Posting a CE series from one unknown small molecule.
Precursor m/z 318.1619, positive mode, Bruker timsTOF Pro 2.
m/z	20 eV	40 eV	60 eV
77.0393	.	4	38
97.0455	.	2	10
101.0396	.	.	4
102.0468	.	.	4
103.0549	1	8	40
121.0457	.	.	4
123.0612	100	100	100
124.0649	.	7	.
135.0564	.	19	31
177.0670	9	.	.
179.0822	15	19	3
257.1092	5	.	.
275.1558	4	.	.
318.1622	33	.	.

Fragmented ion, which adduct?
[M+H]+
Which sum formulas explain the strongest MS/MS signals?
179.0822 C9H11N2O2+; 123.0612 C8H8F+; 97.0455 C6H6F+
Elemental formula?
C17H20FN3O2
SMILES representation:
Cc1ccc(F)c(CNC(=O)c2n[nH]c3c2CC(C)OC3C)c1
